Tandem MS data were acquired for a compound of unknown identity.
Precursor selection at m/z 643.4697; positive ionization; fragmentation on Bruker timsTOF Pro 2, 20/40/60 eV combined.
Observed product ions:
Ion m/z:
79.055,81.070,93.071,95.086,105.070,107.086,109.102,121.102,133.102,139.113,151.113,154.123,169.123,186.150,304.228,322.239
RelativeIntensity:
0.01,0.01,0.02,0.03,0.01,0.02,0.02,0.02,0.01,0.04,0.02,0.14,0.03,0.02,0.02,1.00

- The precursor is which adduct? [2M+H]+
- Determine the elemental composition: C19H31NO3
- Please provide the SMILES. O=C(CC1CC2CCC1C2)NC(C1CC1)C1(CO)CCOCC1
